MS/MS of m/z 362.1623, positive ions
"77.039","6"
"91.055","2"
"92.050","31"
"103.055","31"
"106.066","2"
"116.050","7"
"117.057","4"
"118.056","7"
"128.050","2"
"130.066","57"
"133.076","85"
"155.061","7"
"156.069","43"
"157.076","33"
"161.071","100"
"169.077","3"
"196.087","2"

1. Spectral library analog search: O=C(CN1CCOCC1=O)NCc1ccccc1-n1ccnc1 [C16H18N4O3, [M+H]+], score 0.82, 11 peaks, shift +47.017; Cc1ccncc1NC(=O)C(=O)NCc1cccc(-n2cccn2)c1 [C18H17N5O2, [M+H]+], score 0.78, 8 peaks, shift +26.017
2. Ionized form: [M+H]+
3. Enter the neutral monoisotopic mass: 361.1539
4. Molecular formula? C20H19N5O2
5. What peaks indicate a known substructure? 77.039 = phenyl
6. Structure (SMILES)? C(NC(=O)Cn1c(=O)n(C)c2ccccc21)c1ccccc1-n1ccnc1
7. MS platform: Bruker timsTOF Pro 2
8. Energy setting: 60 eV
